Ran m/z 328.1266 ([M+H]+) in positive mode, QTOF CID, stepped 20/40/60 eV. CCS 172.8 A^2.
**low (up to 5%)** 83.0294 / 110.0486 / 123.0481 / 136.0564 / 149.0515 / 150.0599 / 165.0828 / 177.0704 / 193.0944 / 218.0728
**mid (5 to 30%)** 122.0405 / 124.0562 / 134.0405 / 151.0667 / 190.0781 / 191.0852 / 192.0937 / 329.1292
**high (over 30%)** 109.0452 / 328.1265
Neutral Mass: 327.1183
Precursor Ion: C18H16F2N3O+
Fragments: 192.0937 C10H11FN3+, 134.0405 C8H5FN+, 124.0562 C7H7FN+, 122.0405 C7H5FN+, 109.0452 C7H6F+
Formula: C18H15F2N3O
Rdbe: 12
Smiles: Cn1cnc(-c2ccc(F)cc2)c1NC(=O)Cc1ccc(F)cc1
